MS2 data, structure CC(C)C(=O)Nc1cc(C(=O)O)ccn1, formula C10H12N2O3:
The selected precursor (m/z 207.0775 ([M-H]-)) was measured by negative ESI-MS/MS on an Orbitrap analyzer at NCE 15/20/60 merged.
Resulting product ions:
41.9982 (4), 66.0345 (3), 86.0607 (11), 93.0454 (32), 163.0872 (100), 207.0768 (24)
